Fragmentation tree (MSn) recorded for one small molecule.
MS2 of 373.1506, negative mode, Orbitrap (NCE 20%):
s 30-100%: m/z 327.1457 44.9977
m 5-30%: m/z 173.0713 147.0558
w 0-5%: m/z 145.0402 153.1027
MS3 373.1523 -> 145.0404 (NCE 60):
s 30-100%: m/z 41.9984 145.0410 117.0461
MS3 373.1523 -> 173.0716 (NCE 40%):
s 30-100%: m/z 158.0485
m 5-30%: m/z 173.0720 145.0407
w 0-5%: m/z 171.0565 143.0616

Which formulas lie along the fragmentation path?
C18H21N4O5- -(C10H16N2O4)-> C8H5N2O-
C18H21N4O5- -(C8H12N2O4)-> C10H9N2O-
1. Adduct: [M+HCOO]-
2. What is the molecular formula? C17H20N4O3
3. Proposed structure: O=C1CC(C(=O)N2CCN(C(=O)C3CC3)CC2)c2cccnc2N1
